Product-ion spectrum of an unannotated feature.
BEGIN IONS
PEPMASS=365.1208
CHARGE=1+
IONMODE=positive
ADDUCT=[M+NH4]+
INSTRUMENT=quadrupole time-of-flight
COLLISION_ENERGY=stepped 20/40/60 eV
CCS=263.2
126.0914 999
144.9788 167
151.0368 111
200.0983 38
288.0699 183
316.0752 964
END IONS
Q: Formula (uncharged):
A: C14H21NO5S2
Q: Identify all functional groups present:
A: ester, methoxy, sulfonamide, piperidine, thiophene
Q: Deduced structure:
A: C1CCCC(COC)(C(=O)OC)N1S(=O)(=O)c1cc(C)cs1
Q: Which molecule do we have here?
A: methyl 2-(methoxymethyl)-1-[(4-methylthiophen-2-yl)sulfonyl]piperidine-2-carboxylate
